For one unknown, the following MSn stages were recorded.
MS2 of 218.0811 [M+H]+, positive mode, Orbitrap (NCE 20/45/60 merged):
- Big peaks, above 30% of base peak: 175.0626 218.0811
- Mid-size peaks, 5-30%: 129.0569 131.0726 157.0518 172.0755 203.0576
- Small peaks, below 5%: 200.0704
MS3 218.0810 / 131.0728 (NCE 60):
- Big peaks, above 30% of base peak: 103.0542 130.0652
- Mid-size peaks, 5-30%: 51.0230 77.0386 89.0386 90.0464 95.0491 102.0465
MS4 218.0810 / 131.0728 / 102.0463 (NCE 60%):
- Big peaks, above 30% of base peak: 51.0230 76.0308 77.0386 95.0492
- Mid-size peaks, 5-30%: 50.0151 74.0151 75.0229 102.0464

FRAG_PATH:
C12H12NO3+, minus C3H3O3 gives C9H9N+, minus CH3N gives C8H6+
What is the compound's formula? C12H11NO3. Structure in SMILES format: c1(C)nc2cc(OC)ccc2cc1C(=O)O.
